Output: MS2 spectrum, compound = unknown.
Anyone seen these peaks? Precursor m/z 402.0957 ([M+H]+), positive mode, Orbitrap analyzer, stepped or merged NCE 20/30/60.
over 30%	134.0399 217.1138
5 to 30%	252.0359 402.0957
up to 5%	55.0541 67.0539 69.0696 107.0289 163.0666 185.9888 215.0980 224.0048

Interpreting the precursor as [M+H]+ gives M = 402.0957 - 1.0073, i.e. 401.0884 Da.
Accurate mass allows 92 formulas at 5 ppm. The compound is C19H17ClFN5S (+1.7 ppm, 13 rings plus double bonds).
Diagnostic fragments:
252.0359 C11H11ClN3S+, loss of C8H7FN2
224.0048 C9H7ClN3S+, loss of C10H11FN2
217.1138 C13H14FN2+, loss of C6H4ClN3S
134.0399 C8H5FN+, loss of C11H13ClN4S
55.0541 C4H7+, loss of C15H11ClFN5S
To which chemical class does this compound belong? Benzylpiperidines
Result: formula C19H17ClFN5S, SMILES N#Cc1cc(CN2CCC(Nc3ncnc4sc(Cl)cc34)CC2)ccc1F
Isomers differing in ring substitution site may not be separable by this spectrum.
